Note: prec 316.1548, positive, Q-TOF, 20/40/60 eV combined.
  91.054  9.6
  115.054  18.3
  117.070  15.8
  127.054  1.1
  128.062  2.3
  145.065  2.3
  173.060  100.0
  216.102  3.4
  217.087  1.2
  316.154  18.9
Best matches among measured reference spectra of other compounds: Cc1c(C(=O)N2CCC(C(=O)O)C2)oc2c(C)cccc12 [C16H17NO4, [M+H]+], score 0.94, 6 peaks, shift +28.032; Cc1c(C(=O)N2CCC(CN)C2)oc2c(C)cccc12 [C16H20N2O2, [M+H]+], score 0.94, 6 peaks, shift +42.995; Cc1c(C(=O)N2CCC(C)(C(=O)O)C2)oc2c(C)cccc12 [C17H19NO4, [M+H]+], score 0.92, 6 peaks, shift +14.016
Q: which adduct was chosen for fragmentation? [M+H]+
Candidate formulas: C18H21NO4 (+1.5 ppm), C11H18F5N5 (-2.3 ppm), C13H21F4NO3 (+5.6 ppm), C11H26NO7P (+9.0 ppm), C14H17N7O2 (+10.0 ppm); 35 CHNOPSFCl formulas within 10 ppm
Determine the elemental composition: C18H21NO4
Translate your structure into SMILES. Cc1c(C(=O)N2CCOC3COCCC32)oc2c(C)cccc12
What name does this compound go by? rac-(4aR,8aR)-1-(3,7-dimethyl-1-benzofuran-2-carbonyl)-octahydropyrano[3,4-b][1,4]oxazine
